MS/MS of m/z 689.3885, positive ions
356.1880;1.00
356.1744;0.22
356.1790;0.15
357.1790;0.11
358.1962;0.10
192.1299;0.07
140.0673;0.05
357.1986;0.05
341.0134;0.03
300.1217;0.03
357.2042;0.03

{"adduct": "[2M+Na]+", "neutral_mass": "333.1987", "formula": "C17H27N5S", "smiles": "CCc1nc2c(s1)C(N(C)Cc1ncnn1C(C)(C)C)CCC2", "instrument": "Bruker timsTOF Pro 2", "collision_energy": "40 eV", "ccs": "262.8"}
